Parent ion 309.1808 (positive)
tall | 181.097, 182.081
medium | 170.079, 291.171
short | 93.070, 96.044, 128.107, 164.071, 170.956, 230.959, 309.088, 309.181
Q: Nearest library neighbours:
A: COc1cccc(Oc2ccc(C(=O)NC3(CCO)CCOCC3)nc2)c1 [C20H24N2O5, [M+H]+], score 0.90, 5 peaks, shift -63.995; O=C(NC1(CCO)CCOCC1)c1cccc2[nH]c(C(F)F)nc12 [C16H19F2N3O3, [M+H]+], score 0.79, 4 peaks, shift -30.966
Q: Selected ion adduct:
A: [M+H]+
Q: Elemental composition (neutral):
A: C16H24N2O4
Q: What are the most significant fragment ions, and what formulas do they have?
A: 291.171 C16H23N2O3+; 181.097 C9H13N2O2+; 128.107 C7H14NO+; 96.044 C5H6NO+
Q: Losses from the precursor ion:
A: H2O (water) to 291.171
Q: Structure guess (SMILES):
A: CCc1[nH]c(=O)c(C(=O)NC2(CCO)CCOCC2)cc1C
Q: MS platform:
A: Orbitrap ID-X
Q: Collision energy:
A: NCE 20
